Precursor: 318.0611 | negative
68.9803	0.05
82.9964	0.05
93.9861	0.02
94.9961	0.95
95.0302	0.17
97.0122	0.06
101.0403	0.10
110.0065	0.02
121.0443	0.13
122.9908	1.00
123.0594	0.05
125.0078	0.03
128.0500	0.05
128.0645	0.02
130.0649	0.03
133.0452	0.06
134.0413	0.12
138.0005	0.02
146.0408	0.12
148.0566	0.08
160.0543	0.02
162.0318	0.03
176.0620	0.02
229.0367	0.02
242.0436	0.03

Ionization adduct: [M-H]-. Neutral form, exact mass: 319.0678. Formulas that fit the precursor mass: C16H14FNO3S (+1.7 ppm), C15H13NO7 (-2.6 ppm), C11H10ClN9O (-4.1 ppm), C11H12F3N5OS (-9.7 ppm); 68 CHNOPSFCl formulas within 10 ppm. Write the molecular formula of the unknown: C16H14FNO3S. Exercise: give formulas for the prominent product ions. 148.0566 C9H7FN-; 146.0408 C9H5FN-; 134.0413 C8H5FN-; 133.0452 C9H6F-; 122.9908 C6H3OS-; 121.0443 C8H6F-; 95.0302 C6H4F-; 94.9961 C5H3S-. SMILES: O=C(O)c1ccc(F)c2c1CN(C(=O)Cc1ccsc1)CC2. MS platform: Bruker timsTOF Pro 2. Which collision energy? 60 eV. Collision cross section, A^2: 169.8.
